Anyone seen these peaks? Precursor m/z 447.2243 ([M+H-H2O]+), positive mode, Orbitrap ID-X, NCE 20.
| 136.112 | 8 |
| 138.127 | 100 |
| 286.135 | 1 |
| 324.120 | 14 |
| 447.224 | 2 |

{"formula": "C28H30F2N2O2", "fragments": "324.120 C20H16F2NO+, 138.127 C9H16N+, 136.112 C9H14N+", "rdbe": "14", "smiles": "CC1(C)C=C(CN2CC(=Cc3ccc(F)cc3)C(=O)C(=Cc3ccc(F)cc3)C2)C(C)(C)N1O"}
